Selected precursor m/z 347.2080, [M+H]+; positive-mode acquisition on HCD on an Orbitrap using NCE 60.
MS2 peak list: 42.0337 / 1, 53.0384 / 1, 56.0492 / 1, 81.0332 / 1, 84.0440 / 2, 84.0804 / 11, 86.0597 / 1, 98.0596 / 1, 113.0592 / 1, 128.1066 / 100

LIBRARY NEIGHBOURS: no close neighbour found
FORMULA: C18H26N4O3
FRAGMENTS: 128.1066 C7H14NO+; 84.0804 C5H10N+
SMILES: CC(C)(C(=O)N1CCN(C(=O)c2cccnc2)CC1)N1CCOCC1
NAME: 2-methyl-2-(morpholin-4-yl)-1-[4-(pyridine-3-carbonyl)piperazin-1-yl]propan-1-one
